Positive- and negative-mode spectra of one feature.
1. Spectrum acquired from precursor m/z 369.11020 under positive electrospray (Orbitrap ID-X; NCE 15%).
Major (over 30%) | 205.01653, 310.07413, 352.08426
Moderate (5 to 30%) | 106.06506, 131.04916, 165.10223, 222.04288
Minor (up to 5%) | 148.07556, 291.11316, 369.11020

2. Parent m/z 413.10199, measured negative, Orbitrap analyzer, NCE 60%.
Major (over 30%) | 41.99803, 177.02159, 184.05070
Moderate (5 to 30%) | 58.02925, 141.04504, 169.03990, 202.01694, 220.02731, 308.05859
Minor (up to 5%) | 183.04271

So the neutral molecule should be 368.1029 from 369.11020 as [M+H]+, 368.1038 from 413.10199 as [M+HCOO]-.
{"formula": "C19H17ClN4O2", "fragments": "from the [M+HCOO]- precursor, 220.02731 C10H7ClN3O-, 202.01694 C10H5ClN3-, 169.03990 C10H5N2O-, 58.02925 C2H4NO-, 41.99803 CNO-", "smiles": "NC(=O)CC(NC(=O)c1cn[nH]c1-c1ccccc1Cl)c1ccccc1"}
